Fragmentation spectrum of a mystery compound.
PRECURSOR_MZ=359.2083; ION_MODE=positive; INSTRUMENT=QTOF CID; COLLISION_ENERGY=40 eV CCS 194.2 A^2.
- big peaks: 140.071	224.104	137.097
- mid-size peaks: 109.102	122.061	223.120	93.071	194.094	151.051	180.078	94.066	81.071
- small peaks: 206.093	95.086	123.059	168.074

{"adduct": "[M+H]+", "neutral_mass": "358.2005", "precursor_ion": "C19H27N4O3+", "fragments": "223.120 C10H15N4O2+; 194.094 C9H12N3O2+; 180.078 C8H10N3O2+; 151.051 C7H7N2O2+; 137.097 C9H13O+; 122.061 C7H8NO+; 109.102 C8H13+; 93.071 C7H9+", "formula": "C19H26N4O3", "rdbe": "9", "groups": "amide; lactam", "smiles": "Cc1noc(C2CC(=O)N(C3CN(C(=O)C=C4CCC(C)CC4)C3)C2)n1"}
